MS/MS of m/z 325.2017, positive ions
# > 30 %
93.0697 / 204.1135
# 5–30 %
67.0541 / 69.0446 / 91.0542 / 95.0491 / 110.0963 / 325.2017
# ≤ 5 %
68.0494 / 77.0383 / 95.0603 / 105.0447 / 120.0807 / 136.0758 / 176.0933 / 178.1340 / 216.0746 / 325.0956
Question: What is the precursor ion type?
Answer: [M+H]+
Question: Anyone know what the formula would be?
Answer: C19H24N4O
Question: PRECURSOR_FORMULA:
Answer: C19H25N4O+
Question: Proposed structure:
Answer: Cc1ccc(NC(=O)N2C3CCC2CC(n2cccn2)C3)cc1C
Question: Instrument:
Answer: Orbitrap ID-X
Question: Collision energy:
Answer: merged NCE 20/30/60
